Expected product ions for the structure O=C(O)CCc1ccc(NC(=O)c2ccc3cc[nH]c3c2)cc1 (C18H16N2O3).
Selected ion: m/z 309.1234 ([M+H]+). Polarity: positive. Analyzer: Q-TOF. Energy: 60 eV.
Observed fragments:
strong (>30%): 116.0504
medium (5-30%): 144.0454 89.0391 91.0548 118.0656
weak (<5%): 77.0391
CCS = 178.2
